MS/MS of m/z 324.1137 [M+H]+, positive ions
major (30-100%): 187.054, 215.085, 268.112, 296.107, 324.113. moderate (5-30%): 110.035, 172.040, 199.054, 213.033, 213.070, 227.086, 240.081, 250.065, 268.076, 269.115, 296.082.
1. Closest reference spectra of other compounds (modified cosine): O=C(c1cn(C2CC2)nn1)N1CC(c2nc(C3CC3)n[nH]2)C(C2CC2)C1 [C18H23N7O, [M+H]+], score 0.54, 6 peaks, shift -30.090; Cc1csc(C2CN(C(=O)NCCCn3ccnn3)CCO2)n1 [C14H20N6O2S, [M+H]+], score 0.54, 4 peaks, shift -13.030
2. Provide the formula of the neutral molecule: C13H17N5O3S
3. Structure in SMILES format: CCOC(=O)c1sc(NC(=O)c2n[nH]nc2C)nc1C(C)C
4. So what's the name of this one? ethyl 2-(5-methyl-2H-1,2,3-triazole-4-amido)-4-(propan-2-yl)-1,3-thiazole-5-carboxylate
5. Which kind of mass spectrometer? Bruker timsTOF Pro 2
6. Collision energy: 20/40/60 eV combined
7. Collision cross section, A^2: 176.8
